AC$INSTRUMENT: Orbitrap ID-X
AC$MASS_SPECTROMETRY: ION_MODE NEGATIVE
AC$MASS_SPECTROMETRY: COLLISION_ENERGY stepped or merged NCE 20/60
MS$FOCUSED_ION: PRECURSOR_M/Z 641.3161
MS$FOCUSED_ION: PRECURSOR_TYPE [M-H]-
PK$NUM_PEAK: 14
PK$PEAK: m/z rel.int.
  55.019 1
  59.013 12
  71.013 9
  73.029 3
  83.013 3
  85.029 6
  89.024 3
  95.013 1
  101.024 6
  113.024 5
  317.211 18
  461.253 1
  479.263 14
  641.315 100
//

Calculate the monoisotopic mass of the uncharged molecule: 642.3251
Precursor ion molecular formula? C32H49O13-
Key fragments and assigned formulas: 479.263 C26H39O8-; 317.211 C20H29O3-; 59.013 C2H3O2-
What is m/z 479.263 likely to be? C26H39O8-
From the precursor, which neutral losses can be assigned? C6H10O5 (an anhydrohexose) to 479.263
Marker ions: 113.024 = hexuronic-acid or hexose ring fragment, 59.013 = acetate or sugar cross-ring ion
Elemental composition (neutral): C32H50O13
Anyone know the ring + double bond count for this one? 8
State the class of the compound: Prenol lipids / Terpene glycosides
List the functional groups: carboxylic acid; alcohol; glycoside
State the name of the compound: Steviolbioside
What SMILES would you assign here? C=C1CC23CCC4C(C)(C(=O)O)CCCC4(C)C2CCC1(OC1OC(CO)C(O)C(O)C1OC1OC(CO)C(O)C(O)C1O)C3
Genus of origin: Stevia
